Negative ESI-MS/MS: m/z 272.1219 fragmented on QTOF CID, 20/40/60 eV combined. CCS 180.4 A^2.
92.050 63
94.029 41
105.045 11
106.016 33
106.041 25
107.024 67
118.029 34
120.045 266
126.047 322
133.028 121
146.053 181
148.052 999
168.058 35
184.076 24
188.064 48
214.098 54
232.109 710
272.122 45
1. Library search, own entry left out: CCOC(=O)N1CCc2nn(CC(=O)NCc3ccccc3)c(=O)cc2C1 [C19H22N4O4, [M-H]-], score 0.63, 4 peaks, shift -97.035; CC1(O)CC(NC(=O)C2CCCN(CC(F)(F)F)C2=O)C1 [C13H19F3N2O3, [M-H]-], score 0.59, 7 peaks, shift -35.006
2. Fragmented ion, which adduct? [M-H]-
3. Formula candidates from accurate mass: C12H17F2N3O2 (+1.1 ppm), C17H20ClN (+2.7 ppm), C10H22F2NO3P (-5.0 ppm); 14 CHNOPSFCl formulas within 10 ppm
4. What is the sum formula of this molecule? C12H17F2N3O2
5. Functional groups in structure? amide; alcohol; pyrazole
6. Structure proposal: Cc1[nH]nc(C(F)F)c1NC(=O)CC1(O)CCCC1
